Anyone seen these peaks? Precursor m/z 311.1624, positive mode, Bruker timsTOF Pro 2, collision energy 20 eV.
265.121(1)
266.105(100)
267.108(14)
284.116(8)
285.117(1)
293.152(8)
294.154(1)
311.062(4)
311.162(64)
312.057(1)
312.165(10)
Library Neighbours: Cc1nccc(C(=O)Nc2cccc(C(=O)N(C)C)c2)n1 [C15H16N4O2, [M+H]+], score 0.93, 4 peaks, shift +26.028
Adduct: [M+H]+
Neutral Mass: 310.1542
Formula: C16H18N6O
Neutral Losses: H2O (water) to 293.152; C2H7N (dimethylamine or ethylamine) to 266.105
Groups: amide; benzene ring
Smiles: CCNC(=O)c1cccc(CNc2ccc3nc(C)nn3n2)c1
Name: N-ethyl-3-[({2-methyl-[1,2,4]triazolo[1,5-b]pyridazin-6-yl}amino)methyl]benzamide
